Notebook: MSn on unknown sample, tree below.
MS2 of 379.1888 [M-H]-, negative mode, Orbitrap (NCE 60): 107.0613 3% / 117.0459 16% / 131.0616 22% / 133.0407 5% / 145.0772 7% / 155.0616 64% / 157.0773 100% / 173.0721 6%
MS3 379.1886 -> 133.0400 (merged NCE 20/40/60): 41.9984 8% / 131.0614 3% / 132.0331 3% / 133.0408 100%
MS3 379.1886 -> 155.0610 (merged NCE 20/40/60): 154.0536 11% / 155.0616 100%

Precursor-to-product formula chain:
C20H23N6O2- -(C13H18N4O)-> C7H5N2O-
C20H23N6O2- -(C10H16N4O2)-> C10H7N2-
What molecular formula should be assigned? C20H24N6O2
Enter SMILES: C1CCC(=O)N1c1ccccc1NC(=O)NC1CCCN(c2ncccn2)C1
